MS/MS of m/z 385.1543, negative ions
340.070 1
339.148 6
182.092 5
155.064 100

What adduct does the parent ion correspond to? [M+HCOO]-
Formula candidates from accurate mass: C16H17FN8 (+0.2 ppm), C17H25ClN2O3 (+2.1 ppm), C15H24N4O3S (-2.4 ppm), C15H29FO3S2 (+5.5 ppm); 49 CHNOPSFCl formulas within 10 ppm
Which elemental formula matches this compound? C15H24N4O3S
Precursor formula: C16H25N4O5S-
What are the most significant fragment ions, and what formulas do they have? 339.148 C15H23N4O3S-; 182.092 C8H12N3O2-; 155.064 C7H11N2S-
Losses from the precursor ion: CH2O2 (formic acid from the adduct) to 339.148
SMILES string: CCc1nc(C(C)NC(=O)NC2CCN(C(=O)OC)CC2)cs1
Instrument: Bruker timsTOF Pro 2
CE: 40 eV
CCS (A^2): 201.9
